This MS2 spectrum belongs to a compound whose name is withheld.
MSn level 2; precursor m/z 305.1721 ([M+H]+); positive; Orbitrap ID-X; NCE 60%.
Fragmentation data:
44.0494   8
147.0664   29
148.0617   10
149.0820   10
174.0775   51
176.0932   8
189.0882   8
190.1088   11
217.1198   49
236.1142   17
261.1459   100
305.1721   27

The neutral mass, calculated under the [M+H]+ assumption, is 305.1721 - 1.0073 = 304.1648 Da.
Candidates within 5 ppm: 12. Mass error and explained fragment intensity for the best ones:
C14H20N6O2 +0.2 ppm, 100%
C16H23F3O2 -0.6 ppm, 52%
C9H21ClN10 +3.0 ppm, 41%
C9H20F4N6O +4.4 ppm, 52%
The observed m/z 174.0775 matches C8H8N5+, which is contained in C14H20N6O2 and absent from C16H23F3O2.
Scoring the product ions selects C14H20N6O2 (mass error +0.2 ppm, RDBE 8).
Explained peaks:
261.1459 C12H17N6O+, loss of C2H4O
217.1198 C10H13N6+, loss of C4H8O2
190.1088 C9H12N5+, loss of C5H9NO2
189.0882 C8H9N6+, loss of C6H12O2
176.0932 C8H10N5+, loss of C6H11NO2
174.0775 C8H8N5+, loss of C6H13NO2
148.0617 C6H6N5+, loss of C8H15NO2
44.0494 C2H6N+, loss of C12H15N5O2
Identified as Cn1ncc2c(N3CCOCC3)nc(N3CCOCC3)nc21 (molecular formula C14H20N6O2).
Be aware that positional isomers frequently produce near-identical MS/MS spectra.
